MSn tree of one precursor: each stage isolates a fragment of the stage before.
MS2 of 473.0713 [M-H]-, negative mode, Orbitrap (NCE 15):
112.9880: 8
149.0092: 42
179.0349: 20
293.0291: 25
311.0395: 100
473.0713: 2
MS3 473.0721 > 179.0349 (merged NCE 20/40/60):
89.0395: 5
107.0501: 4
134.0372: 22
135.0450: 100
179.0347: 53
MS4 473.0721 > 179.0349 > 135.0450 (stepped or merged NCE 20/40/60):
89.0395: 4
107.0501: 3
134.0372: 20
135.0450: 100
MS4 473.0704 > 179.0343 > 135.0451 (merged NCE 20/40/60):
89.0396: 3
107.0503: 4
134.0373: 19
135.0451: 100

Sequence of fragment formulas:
C22H17O12- -(C13H10O8)-> C9H7O4- -(CO2)-> C8H7O2-
C22H17O12- -(C13H10O8)-> C9H7O4- -(CO2)-> C8H7O2-
Question: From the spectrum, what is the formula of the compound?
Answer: C22H18O12
Question: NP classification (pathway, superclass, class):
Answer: Shikimates and Phenylpropanoids; Phenylpropanoids (C6-C3)
Question: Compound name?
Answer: Chicoric acid
Question: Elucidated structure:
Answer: O=C(C=Cc1ccc(O)c(O)c1)OC(C(=O)O)C(OC(=O)C=Cc1ccc(O)c(O)c1)C(=O)O
